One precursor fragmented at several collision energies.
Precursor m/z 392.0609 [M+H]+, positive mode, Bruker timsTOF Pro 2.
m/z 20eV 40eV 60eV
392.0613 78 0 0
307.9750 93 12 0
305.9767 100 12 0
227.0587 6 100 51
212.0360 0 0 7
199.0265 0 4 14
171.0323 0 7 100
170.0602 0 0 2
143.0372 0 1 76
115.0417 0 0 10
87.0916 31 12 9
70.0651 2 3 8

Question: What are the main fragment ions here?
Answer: 305.9767 C13H9BrNO3+, 143.0372 C9H5NO+, 87.0916 C4H11N2+
Question: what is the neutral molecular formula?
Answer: C17H18BrN3O3
Question: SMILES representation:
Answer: NC1CCN(C(=O)c2c[nH]cc2-c2cc(Br)c3c(c2)OCCO3)C1
